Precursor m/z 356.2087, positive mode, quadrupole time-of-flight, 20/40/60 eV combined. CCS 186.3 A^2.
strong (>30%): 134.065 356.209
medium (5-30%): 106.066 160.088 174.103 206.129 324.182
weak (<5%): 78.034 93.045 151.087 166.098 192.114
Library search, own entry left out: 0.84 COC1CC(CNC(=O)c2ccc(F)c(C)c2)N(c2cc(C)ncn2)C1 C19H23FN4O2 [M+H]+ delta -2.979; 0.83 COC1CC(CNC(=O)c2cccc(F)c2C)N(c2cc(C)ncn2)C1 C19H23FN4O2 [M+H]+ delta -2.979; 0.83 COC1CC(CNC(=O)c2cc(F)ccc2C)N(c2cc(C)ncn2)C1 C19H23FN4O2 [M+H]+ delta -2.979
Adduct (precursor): [M+H]+
Molecular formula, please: C19H25N5O2
Annotate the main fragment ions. 206.129 C11H16N3O+; 174.103 C10H12N3+; 106.066 C7H8N+
Which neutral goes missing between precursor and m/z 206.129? C8H10N2O
Index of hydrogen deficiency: 10
Functional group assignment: amide; methoxy; pyridine; pyrrolidine; pyrimidine
What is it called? 3-ethyl-N-{[(2S,4S)-4-methoxy-1-(6-methylpyrimidin-4-yl)pyrrolidin-2-yl]methyl}pyridine-4-carboxamide
Which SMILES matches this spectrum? CCc1cnccc1C(=O)NCC1CC(OC)CN1c1cc(C)ncn1
